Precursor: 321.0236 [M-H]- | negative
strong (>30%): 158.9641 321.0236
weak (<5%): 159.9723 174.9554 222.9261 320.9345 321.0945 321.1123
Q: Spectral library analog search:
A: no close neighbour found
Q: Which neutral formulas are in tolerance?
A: C13H13F3O2S2 (-0.1 ppm), C12H16Cl2N2O2S (-0.2 ppm), C8H6ClF3N8O (+1.1 ppm), C18H10O4S (+2.8 ppm), C10H14N2O6S2 (+4.8 ppm); 53 CHNOPSFCl formulas within 5 ppm
Q: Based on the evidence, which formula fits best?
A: C12H16Cl2N2O2S
Q: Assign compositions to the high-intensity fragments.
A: 158.9641 C6H3Cl2N-
Q: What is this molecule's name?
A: N-(3,5-dichlorophenyl)-1-azepanesulfonamide
Q: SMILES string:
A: O=S(=O)(Nc1cc(Cl)cc(Cl)c1)N1CCCCCC1
Q: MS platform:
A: Orbitrap ID-X, MSn scans merged into one pseudo-MS2
Q: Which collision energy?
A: stepped or merged NCE 20/40/60
